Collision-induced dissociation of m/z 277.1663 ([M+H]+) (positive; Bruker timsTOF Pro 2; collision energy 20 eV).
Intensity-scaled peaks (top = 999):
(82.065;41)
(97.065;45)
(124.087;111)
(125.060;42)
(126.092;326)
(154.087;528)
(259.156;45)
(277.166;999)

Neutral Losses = H2O (water) to 259.156
Formula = C14H20N4O2
Name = rac-(3aR,7aR)-N-(2-ethylpyrimidin-5-yl)-octahydropyrano[3,4-c]pyrrole-3a-carboxamide
Smiles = CCc1ncc(NC(=O)C23CNCC2CCOC3)cn1
